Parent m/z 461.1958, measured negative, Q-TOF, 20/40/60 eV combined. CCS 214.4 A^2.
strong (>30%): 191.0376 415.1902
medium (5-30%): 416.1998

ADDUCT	[M+HCOO]-
FORMULA	C22H29ClN4O2
SMILES	c1cccc(C(C(C)NC(=O)C2CCN(C(=O)C(C)C)CC2)n2cccn2)c1Cl
